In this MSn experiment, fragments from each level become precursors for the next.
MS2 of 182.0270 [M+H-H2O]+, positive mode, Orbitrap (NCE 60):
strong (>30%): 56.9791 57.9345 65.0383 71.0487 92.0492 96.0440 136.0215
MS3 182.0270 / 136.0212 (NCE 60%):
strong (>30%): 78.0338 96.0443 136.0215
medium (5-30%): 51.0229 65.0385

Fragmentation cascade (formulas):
C8H8NO2S+, minus CH2O2 gives C7H6NS+
Q: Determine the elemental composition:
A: C8H9NO3S
Q: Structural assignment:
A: O=C(O)c1csc(C2CCCO2)n1
